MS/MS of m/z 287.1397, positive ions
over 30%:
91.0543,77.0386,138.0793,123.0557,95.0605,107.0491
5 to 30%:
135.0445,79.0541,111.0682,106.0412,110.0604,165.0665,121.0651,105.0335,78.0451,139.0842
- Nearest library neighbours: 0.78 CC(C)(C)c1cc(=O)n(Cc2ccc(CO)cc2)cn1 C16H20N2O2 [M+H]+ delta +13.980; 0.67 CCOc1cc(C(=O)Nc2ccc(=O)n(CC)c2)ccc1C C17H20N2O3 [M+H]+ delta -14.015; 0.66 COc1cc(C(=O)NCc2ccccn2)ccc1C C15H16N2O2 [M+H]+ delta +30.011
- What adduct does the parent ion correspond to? [M+H]+
- Anyone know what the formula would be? C16H18N2O3
- Determine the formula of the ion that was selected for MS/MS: C16H19N2O3+
- For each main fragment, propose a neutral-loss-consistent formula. 138.0793 C7H10N2O+; 123.0557 C6H7N2O+; 95.0605 C5H7N2+; 91.0543 C7H7+; 77.0386 C6H5+
- Are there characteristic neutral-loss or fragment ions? 135.0445 = methylenedioxybenzyl or methoxybenzoyl, 77.0386 = phenyl
- Which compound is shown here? N-(1,4-dimethyl-6-oxo-1,6-dihydropyridin-3-yl)-3-methoxy-4-methylbenzamide
- Best-matching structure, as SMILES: COc1cc(C(=O)Nc2cn(C)c(=O)cc2C)ccc1C
- Which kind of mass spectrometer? Bruker timsTOF Pro 2
- CE: 60 eV
- Collision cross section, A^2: 173.4
